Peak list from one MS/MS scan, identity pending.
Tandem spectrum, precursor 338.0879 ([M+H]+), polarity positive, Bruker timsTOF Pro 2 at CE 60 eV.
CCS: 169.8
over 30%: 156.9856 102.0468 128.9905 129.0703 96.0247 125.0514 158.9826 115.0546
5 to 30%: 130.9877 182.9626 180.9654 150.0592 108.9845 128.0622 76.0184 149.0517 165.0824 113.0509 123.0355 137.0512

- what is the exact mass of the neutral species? 337.0793
- Precursor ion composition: C16H15ClF2N3O+
- Determine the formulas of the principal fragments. 156.9856 C7H3ClFO+, 128.9905 C6H3ClF+, 96.0247 C5H3FN+
- Which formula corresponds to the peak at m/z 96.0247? C5H3FN+
- Precursor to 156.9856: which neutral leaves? C9H12FN3
- Identify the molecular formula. C16H14ClF2N3O
- Compute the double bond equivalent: 10
- Substructures: amide, aniline nitrogen, benzene ring, pyridine, pyrrolidine, aryl fluoride, aryl chloride
- Predicted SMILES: O=C(NC1CCN(c2ncccc2F)C1)c1c(F)cccc1Cl
